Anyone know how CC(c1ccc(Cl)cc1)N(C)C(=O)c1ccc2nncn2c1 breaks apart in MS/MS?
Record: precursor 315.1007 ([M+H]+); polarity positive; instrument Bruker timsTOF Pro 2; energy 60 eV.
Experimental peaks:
{"mz_values": [177.0779, 148.0515, 147.0673, 146.0364, 136.0522, 122.0722, 120.0565, 119.0483, 118.0410, 108.0578, 105.0455, 103.0550, 96.0572, 95.0615, 93.0457, 92.0380, 91.0300, 78.0358, 77.0400],
 "intensity_values": [174, 228, 45, 70, 56, 206, 878, 376, 999, 36, 56, 86, 51, 180, 579, 69, 50, 84, 67]}
CCS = 175.1
